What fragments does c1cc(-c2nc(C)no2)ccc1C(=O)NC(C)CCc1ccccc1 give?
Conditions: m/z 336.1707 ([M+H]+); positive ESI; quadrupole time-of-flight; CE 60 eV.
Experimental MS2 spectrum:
[75.023, 7],[77.039, 9],[83.025, 9],[90.034, 5],[91.054, 100],[103.019, 41],[105.034, 15],[120.045, 4],[148.040, 5],[159.056, 7],[161.072, 3],[187.052, 5]
